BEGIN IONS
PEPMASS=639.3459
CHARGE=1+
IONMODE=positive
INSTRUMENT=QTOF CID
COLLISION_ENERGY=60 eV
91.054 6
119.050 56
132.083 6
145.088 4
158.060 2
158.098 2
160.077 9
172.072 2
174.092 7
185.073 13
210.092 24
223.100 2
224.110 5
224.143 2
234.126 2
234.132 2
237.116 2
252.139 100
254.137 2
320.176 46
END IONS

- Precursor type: [2M+H]+
- From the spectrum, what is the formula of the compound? C20H21N3O
- Which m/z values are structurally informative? 91.054 = benzyl/tropylium
- What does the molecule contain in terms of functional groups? amide; benzene ring; imidazole
- Resolved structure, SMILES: c1cc(Cn2ccnc2)cc(C(=O)Nc2ccccc2CCC)c1
